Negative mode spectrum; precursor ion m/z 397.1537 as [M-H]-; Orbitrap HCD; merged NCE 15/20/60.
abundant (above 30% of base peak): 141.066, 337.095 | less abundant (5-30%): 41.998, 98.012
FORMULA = C19H27ClN2O5
PRECURSOR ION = C19H26ClN2O5-
FRAGMENTS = 337.095 C16H18ClN2O4-; 141.066 C6H9N2O2-; 41.998 CNO-
DIAGNOSTIC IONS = 41.998 = cyanate
CLASS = Organic acids and derivatives > Peptidomimetics > Hybrid peptides
NAME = (S,S)-Valifenalate
SMILES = COC(=O)CC(NC(=O)C(NC(=O)OC(C)C)C(C)C)c1ccc(Cl)cc1
